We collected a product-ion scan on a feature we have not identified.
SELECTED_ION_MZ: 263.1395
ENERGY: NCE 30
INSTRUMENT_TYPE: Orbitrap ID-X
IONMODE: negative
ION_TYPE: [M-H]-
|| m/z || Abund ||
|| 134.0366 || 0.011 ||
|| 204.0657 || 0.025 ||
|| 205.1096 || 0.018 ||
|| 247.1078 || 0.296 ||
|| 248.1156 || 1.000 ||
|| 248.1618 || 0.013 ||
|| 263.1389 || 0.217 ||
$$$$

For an [M-H]- ion, the uncharged species has mass 263.1395 + 1.0073 = 264.1468 Da.
5 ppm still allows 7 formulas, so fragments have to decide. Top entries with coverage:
C12H22F2N2S -1.5 ppm, 97%
C14H20N2O3 -2.3 ppm, 99%
C7H17FN8O2 +3.5 ppm, 2%
C7H20N8OS -4.9 ppm, 22%
Tied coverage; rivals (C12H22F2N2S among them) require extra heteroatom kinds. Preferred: C14H20N2O3, -2.3 ppm, RDBE 6.
Fragment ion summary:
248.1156 C13H16N2O3-, loss of a methyl radical (CH3)
247.1078 C13H15N2O3-, loss of CH4
Putative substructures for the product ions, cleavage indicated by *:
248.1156 *Oc1cc(C=CC(=O)NCCCCN)ccc1O
247.1078 *Oc1cc(C=CC(=O)NCCCCN)ccc1O
NPClassifier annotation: Alkaloids; Ornithine alkaloids
Identified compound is Feruloylputrescine; C14H20N2O3; COc1cc(C=CC(=O)NCCCCN)ccc1O
